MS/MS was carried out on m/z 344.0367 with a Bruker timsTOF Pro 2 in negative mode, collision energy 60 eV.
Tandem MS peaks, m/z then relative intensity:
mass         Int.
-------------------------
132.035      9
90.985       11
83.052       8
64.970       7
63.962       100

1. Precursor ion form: [M-H]-
2. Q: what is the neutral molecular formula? C14H16ClNO5S
3. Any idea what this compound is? 8-chloro-N-[(1,1-dioxo-1lambda6-thiolan-3-yl)methyl]-2,3-dihydro-1,4-benzodioxine-6-carboxamide
4. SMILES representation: O=C(NCC1CCS(=O)(=O)C1)c1cc(Cl)c2c(c1)OCCO2
